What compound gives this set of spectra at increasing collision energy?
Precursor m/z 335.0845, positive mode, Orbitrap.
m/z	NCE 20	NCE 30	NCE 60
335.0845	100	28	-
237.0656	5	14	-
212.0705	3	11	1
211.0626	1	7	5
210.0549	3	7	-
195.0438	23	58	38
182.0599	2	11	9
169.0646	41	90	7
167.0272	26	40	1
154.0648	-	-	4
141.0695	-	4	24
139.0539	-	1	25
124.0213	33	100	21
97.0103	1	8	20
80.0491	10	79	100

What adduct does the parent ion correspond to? [M+H]+
Interpreted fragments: 237.0656 C14H9N2O2+, 212.0705 C13H10NO2+, 195.0438 C13H7O2+, 182.0599 C12H8NO+, 169.0646 C12H9O+, 167.0272 C7H7N2OS+, 124.0213 C6H6NS+, 97.0103 C5H5S+
Best-fit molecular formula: C19H14N2O2S
Q: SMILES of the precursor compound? Cc1ccsc1C=NNC(=O)c1cc2c(ccc3ccccc32)o1
